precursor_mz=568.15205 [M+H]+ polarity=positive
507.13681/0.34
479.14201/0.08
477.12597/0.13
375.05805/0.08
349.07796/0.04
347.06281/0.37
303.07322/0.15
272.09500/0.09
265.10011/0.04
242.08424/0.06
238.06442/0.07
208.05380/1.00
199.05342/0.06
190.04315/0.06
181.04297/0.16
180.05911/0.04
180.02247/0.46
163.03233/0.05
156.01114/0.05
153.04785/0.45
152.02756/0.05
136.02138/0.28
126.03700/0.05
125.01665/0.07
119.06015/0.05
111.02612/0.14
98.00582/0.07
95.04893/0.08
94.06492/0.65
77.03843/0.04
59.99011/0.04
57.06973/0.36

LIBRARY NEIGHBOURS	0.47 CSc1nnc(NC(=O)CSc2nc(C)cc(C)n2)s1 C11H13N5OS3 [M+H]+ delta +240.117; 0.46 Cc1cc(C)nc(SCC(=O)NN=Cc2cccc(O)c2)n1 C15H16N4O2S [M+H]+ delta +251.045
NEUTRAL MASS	567.1458
FORMULA	C23H29N5O8S2
GROUPS	ester, amide, lactam, carbamate, thioether, thiazole
SMILES	CCC=C(C(=O)NC1C(=O)N2C(C(=O)OCOC(=O)C(C)(C)C)=C(COC(N)=O)CSC12)c1csc(N)n1
NAME	Cefcapene pivoxil
INSTRUMENT	Orbitrap ID-X, MSn scans merged into one pseudo-MS2
COLLISION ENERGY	merged NCE 15/20/40/60
